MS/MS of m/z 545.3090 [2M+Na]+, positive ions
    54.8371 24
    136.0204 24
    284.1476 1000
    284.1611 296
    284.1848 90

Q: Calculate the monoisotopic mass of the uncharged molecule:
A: 261.1590
Q: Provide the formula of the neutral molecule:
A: C13H19N5O
Q: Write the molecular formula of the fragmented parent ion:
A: C26H38N10NaO2+
Q: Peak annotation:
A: 284.1476 C13H19N5NaO+
Q: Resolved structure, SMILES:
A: CC1(C)CC(CNc2ccc3nncn3n2)CCO1
Q: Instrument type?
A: Bruker timsTOF Pro 2
Q: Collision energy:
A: 40 eV
Q: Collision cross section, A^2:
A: 269.3
